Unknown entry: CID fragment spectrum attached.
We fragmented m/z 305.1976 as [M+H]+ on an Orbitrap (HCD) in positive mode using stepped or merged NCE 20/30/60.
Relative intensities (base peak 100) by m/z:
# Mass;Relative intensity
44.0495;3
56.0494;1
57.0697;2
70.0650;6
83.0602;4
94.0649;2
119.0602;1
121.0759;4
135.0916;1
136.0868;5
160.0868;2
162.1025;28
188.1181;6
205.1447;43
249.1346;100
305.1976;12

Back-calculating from [M+H]+, 305.1976 - 1.0073 yields a neutral mass of 304.1903 Da.
Even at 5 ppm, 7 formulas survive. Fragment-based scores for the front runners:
C9H24N10S -0.9 ppm, 61%
C16H24N4O2 +1.3 ppm, 100%
C13H25FN4O3 -2.5 ppm, 9%
C16H32OS2 +2.8 ppm, 49%
C11H25ClN8 +4.1 ppm, 56%
m/z 205.1447 fits C11H17N4+ from C16H24N4O2 but has no sub-formula in C9H24N10S.
The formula C16H24N4O2 best accounts for the observed fragments, at +1.3 ppm and RDBE 7.
Annotated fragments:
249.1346 C12H17N4O2+, loss of butene (C4H8)
205.1447 C11H17N4+, loss of C5H8O2 (Boc group as isobutene + CO2)
188.1181 C11H14N3+, loss of C5H11NO2
162.1025 C9H12N3+, loss of C7H13NO2
136.0868 C7H10N3+, loss of C9H15NO2
83.0602 C4H7N2+, loss of C12H18N2O2
70.0650 C4H8N+, loss of C12H17N3O2
For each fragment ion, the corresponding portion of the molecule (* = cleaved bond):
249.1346 *OC(=O)N1CCN(c2ccc(C3CC3)nn2)CC1
205.1447 *N1CCN(c2ccc(C3CC3)nn2)CC1
188.1181 *CCN(CC*)c1ccc(C2CC2)nn1
136.0868 *N(*)c1ccc(C2CC2)nn1
ID: CC(C)(C)OC(=O)N1CCN(c2ccc(C3CC3)nn2)CC1  FORMULA: C16H24N4O2
